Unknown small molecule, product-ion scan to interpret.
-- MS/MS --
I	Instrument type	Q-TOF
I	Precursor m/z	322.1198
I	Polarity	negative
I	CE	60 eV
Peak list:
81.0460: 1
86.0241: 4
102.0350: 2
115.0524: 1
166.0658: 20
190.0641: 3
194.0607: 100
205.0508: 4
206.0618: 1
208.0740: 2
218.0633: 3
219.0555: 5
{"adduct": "[M-H]-", "formula": "C18H17N3O3", "smiles": "C(=O)(NC)C(O)CNC(=O)c1ccccc1-c1ccccc1C#N", "name": "3-({2'-cyano-[1,1'-biphenyl]-2-yl}formamido)-2-hydroxy-N-methylpropanamide"}
